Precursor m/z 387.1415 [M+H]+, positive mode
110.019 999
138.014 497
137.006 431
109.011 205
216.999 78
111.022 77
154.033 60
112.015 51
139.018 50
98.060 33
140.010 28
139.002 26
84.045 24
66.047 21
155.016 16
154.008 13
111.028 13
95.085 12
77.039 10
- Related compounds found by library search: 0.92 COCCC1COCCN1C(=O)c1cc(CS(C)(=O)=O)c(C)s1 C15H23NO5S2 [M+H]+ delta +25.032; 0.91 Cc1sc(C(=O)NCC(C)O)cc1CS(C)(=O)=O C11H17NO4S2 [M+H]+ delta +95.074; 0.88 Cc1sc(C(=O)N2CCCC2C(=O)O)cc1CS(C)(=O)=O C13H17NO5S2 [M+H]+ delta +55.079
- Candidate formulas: C11H24Cl2N8O3 (-1.6 ppm), C17H26N2O4S2 (+2.1 ppm), C22H24Cl2N2 (+6.7 ppm), C11H22F4N2O8 (+7.8 ppm); 135 CHNOPSFCl formulas within 10 ppm
- Molecular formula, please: C17H26N2O4S2
- Exam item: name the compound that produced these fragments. N-[(2S,3R)-2-tert-butyl-6-oxopiperidin-3-yl]-4-(methanesulfonylmethyl)-5-methylthiophene-2-carboxamide
- SMILES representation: O=C(NC1CCC(=O)NC1C(C)(C)C)c1cc(CS(C)(=O)=O)c(C)s1
- Instrument: Bruker timsTOF Pro 2
- CE: 60 eV
- Collision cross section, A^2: 185.8
